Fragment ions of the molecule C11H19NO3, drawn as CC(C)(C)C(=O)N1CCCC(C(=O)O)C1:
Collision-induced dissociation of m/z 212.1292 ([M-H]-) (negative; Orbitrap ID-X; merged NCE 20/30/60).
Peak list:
[41.998/9 [CNO-] 100.076/31 [C5H10NO-] 168.139/100 [C10H18NO-] 212.128/93 [C11H18NO3-]]
